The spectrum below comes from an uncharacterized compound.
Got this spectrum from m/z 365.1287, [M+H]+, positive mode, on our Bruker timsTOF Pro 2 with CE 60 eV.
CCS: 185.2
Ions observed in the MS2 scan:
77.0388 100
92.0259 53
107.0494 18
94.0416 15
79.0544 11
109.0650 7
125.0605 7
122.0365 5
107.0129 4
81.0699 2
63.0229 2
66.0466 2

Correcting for [M+H]+, the parent compound comes out at 365.1287 - 1.0073 = 364.1214 Da.
A 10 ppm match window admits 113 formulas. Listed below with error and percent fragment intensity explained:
C24H16N2O2 +0.7 ppm, 100%
C18H22Cl2N4 -2.0 ppm, 100%
C16H20N4O4S +2.5 ppm, 100%
C19H17ClN6 +3.0 ppm, 100%
Both C16H20N4O4S and C24H16N2O2 annotate the same product ions, yet the formula is C16H20N4O4S (+2.5 ppm, RDBE 9).
Product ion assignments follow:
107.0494 C7H7O+, loss of C9H14N4O3S
94.0416 C4H4N3+, loss of C12H17NO4S
92.0259 C4H2N3+, loss of C12H19NO4S
79.0544 C6H7+, loss of C10H14N4O4S
77.0388 C6H5+, loss of C10H16N4O4S; phenyl
Compound: COc1ccc(OC)c(S(=O)(=O)Nc2nn(C(C)(C)C)cc2C#N)c1; Formula: C16H20N4O4S
